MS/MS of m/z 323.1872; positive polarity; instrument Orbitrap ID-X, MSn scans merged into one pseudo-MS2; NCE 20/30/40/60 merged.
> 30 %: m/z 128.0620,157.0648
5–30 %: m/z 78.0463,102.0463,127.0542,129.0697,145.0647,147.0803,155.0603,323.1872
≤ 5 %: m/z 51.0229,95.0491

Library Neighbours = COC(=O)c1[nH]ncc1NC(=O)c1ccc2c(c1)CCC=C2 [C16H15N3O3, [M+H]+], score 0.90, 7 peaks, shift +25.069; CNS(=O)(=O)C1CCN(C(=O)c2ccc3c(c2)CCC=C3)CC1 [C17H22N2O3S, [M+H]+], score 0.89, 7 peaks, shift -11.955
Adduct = [M+H]+
Candidate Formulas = C19H22N4O (+1.7 ppm), C18H27ClN2O (-3.9 ppm), C15H30O5S (-4.6 ppm); 13 CHNOPSFCl formulas within 5 ppm
Formula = C19H22N4O
Rdbe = 11
Smiles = Cn1cnnc1C1CCN(C(=O)c2ccc3c(c2)CCC=C3)CC1
